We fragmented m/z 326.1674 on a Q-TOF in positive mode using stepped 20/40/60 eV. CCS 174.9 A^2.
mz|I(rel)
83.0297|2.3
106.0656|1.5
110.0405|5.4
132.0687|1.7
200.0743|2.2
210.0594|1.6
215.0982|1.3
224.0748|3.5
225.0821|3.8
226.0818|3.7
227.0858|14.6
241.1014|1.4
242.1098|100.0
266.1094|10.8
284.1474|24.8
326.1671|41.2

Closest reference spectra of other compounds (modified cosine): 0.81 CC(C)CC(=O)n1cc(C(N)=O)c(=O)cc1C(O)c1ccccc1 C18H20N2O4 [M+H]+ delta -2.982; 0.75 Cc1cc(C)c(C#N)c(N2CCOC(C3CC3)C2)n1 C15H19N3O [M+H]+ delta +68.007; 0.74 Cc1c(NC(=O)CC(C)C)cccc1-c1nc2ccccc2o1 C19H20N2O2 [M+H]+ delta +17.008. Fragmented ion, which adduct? [M+H]+. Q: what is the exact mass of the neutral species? 325.1590. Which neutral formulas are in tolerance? C10H23N5O7 (+1.2 ppm), C17H25FNO2P (-1.8 ppm), C19H20FN3O (+3.3 ppm), C15H26ClF2NO2 (-5.8 ppm); 29 CHNOPSFCl formulas within 10 ppm. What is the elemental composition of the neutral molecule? C19H20FN3O. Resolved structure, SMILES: CC(=O)Nc1c(C)cccc1-c1nc2ccc(F)cc2n1C(C)C.
